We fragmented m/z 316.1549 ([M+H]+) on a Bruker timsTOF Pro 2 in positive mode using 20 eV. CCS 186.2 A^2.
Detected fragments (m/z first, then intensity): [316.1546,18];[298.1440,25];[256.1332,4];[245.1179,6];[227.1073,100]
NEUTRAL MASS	315.1471
PRECURSOR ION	C18H22NO4+
FRAGMENTS	298.1440 C18H20NO3+; 256.1332 C16H18NO2+; 227.1073 C15H15O2+
NEUTRAL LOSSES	H2O (water) to 298.1440, C2H4O2 (acetic acid) to 256.1332
FORMULA	C18H21NO4
RDBE	9
GROUPS	carboxylic acid, amide, benzene ring, furan
SMILES	CC(C)(C)c1ccc(-c2ccc(C(=O)NCCC(=O)O)o2)cc1
